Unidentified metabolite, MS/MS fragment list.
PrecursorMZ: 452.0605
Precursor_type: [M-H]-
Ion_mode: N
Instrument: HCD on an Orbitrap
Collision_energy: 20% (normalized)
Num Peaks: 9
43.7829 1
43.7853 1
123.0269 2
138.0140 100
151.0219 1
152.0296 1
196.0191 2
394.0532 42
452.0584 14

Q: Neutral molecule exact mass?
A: 453.0680
Q: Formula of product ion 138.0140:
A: C7H6OS-
Q: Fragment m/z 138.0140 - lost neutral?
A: C14H11F3NO2S
Q: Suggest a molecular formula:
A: C21H18F3NO3S2
Q: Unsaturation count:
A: 12
Q: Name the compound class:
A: Phenoxyacetic acid derivatives
Q: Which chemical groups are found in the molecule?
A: carboxylic acid; thioether; benzene ring; thiazole; trifluoromethyl
Q: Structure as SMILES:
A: Cc1cc(SCc2sc(-c3ccc(C(F)(F)F)cc3)nc2C)ccc1OCC(=O)O
